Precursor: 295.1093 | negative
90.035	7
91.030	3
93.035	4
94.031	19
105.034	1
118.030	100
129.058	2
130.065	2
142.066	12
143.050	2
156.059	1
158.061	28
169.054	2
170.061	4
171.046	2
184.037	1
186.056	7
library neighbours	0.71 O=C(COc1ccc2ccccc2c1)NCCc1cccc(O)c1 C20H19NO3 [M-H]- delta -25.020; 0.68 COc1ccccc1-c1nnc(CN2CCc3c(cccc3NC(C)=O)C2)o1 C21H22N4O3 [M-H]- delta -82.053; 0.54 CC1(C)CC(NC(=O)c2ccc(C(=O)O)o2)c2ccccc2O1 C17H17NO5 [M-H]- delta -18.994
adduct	[M-H]-
formula	C17H16N2O3
fragments	158.061 C10H8NO-, 142.066 C10H8N-, 94.031 C5H4NO-
smiles	COc1ccccc1C(NC(=O)c1ccc[nH]1)c1ccco1
instrument	Bruker timsTOF Pro 2
collision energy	60 eV
